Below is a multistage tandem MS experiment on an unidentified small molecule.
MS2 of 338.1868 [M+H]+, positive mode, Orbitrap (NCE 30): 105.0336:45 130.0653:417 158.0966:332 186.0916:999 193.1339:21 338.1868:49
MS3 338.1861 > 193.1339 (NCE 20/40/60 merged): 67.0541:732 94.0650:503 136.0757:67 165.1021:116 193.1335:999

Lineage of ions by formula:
C20H24N3O2+ -(C9H7NO)-> C11H17N2O+
- Anyone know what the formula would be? C20H23N3O2
- Any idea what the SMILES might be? CN(CCCc1cc(-c2ccccc2)no1)C(=O)C1(C#N)CCCC1
